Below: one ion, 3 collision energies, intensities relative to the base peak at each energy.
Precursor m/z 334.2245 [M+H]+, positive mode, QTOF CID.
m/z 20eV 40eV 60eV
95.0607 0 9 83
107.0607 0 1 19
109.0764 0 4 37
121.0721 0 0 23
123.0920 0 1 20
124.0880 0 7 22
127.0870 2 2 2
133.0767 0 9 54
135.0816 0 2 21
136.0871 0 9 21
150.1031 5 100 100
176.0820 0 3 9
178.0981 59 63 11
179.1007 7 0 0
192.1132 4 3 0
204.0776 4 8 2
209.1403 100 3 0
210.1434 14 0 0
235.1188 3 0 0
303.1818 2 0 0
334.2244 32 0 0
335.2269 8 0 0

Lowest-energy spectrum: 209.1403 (C10H17N4O+) on top. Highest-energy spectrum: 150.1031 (C8H12N3+) on top.
fragments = 209.1403 C10H17N4O+, 178.0981 C9H12N3O+, 150.1031 C8H12N3+, 136.0871 C7H10N3+, 133.0767 C8H9N2+, 124.0880 C6H10N3+, 123.0920 C7H11N2+, 109.0764 C6H9N2+
formula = C17H27N5O2
name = 1-cyclohexyl-3-[(2R,3R)-1-methyl-2-(1-methyl-1H-pyrazol-5-yl)-6-oxopiperidin-3-yl]urea
smiles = N(C(=O)NC1CCC(=O)N(C)C1c1ccnn1C)C1CCCCC1
